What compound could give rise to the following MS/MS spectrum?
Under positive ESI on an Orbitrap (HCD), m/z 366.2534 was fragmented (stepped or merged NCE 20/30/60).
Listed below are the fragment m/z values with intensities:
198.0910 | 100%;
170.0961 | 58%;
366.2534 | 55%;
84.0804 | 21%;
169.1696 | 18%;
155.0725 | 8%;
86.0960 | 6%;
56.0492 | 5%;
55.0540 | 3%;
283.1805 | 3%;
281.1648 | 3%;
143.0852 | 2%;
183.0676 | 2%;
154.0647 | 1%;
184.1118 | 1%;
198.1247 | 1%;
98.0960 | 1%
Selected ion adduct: [M+H]+. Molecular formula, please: C23H31N3O. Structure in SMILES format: Cc1ccc(-n2cccc2CC(=O)N2CCC(N3CCCCC3)CC2)cc1. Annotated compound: 1-{[1,4'-BIPIPERIDIN]-1'-YL}-2-[1-(4-METHYLPHENYL)-1H-PYRROL-2-YL]ETHAN-1-ONE.
